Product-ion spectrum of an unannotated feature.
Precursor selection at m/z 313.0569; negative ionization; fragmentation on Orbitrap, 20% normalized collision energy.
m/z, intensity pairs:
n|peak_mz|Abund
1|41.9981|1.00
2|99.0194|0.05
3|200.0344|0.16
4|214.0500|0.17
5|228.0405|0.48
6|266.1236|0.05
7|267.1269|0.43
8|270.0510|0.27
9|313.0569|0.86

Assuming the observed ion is [M-H]-, M is 313.0569 + 1.0073 = 314.0642 Da.
My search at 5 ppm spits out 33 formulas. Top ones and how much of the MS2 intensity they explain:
C9H11ClN8O3 -0.3 ppm, 82%
C10H14F3N2O4P -0.5 ppm, 82%
C9H10F4N4O4 +1.1 ppm, 82%
C9H19ClN4O2S2 +1.2 ppm, 82%
C14H10N4O5 -3.0 ppm, 82%
Candidate C14H10N4O5 preferred (-3.0 ppm, RDBE 12); candidates such as C9H11ClN8O3 achieve the same coverage only with more heteroatom kinds.
Top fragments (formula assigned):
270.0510 C13H8N3O4-, loss of isocyanic acid (CHNO)
228.0405 C11H6N3O3-, loss of C3H3NO2
200.0344 C11H6NO3-, loss of C3H3N3O2
99.0194 C3H3N2O2-, loss of C11H6N2O3
41.9981 CNO-, loss of C13H9N3O4; cyanate
Proposed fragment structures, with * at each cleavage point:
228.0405 *N(*)N=Cc1ccc(-c2ccc([N+](=O)[O-])cc2)o1
99.0194 *N1CC(=O)NC1=O
Verdict: dantrolene, formula C14H10N4O5, SMILES O=C1CN(N=Cc2ccc(-c3ccc([N+](=O)[O-])cc3)o2)C(=O)N1.
Superclass/class: Organoheterocyclic compounds > Azolidines > Imidazolidines
